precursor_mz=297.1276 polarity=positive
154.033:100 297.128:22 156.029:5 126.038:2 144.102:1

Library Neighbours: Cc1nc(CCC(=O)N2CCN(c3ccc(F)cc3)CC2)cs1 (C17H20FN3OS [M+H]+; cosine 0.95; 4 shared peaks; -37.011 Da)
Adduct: [M+H]+
Neutral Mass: 296.1195
Candidate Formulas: C11H21FN2O4S (-1.0 ppm), C9H15F3N6O2 (-1.8 ppm), C14H20N2O3S (+2.9 ppm), C11H19ClF2N4O (-4.1 ppm); 32 CHNOPSFCl formulas within 10 ppm
Formula: C14H20N2O3S
Fragments: 154.033 C7H8NOS+
Smiles: c1sc(C)nc1CCC(=O)N1CCC(CC(=O)O)CC1
Instrument: Bruker timsTOF Pro 2
Collision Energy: 20 eV
Ccs: 171.1
